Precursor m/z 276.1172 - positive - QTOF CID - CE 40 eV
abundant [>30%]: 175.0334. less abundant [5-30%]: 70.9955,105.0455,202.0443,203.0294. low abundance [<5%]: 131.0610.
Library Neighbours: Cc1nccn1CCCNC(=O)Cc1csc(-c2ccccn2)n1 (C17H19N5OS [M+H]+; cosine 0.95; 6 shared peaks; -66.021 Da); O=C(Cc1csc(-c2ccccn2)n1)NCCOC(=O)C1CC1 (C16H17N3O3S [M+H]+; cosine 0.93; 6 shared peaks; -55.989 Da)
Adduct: [M+H]+
Neutral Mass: 275.1092
Candidate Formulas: C9H20F2NO4P (+0.4 ppm), C14H17N3OS (+2.5 ppm), C11H15F2N3O3 (+6.5 ppm), C16H15F2NO (-8.2 ppm); 26 CHNOPSFCl formulas within 10 ppm
Formula: C14H17N3OS
Fragments: 202.0443 C10H8N3S+, 175.0334 C9H7N2S+
Smiles: CC(C)CNC(=O)Cc1csc(-c2ccccn2)n1
